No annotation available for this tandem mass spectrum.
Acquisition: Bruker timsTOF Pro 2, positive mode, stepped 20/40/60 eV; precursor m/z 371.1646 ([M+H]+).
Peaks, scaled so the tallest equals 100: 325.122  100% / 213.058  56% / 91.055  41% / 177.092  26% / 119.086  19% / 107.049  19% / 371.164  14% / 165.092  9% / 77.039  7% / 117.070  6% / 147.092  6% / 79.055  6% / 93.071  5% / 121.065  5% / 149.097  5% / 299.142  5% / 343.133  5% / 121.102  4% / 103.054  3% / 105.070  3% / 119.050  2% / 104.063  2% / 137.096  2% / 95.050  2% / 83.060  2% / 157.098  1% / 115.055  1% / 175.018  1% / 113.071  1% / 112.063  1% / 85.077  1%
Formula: C17H26N2O5S
Smiles: CCOC(=O)N1CCN(S(=O)(=O)c2cc(C(C)C)ccc2OC)CC1
Name: ethyl 4-[2-methoxy-5-(propan-2-yl)benzenesulfonyl]piperazine-1-carboxylate
